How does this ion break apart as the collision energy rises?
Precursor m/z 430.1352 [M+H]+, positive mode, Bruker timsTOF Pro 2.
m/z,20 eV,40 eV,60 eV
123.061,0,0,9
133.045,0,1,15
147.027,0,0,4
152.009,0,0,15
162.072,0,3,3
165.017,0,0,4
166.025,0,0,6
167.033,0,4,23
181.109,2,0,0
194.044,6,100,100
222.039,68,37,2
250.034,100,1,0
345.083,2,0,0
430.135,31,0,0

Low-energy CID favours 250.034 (C12H9FNO2S+), whereas high-energy CID favours 194.044 (C10H9FNS+).
1. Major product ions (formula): 250.034 C12H9FNO2S+, 222.039 C11H9FNOS+, 194.044 C10H9FNS+
2. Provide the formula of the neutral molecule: C20H20FN5O3S
3. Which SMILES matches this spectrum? Cc1sc(=O)n(CC(=O)Nc2cnn(CC(=O)NC3CC3)c2)c1-c1ccc(F)cc1
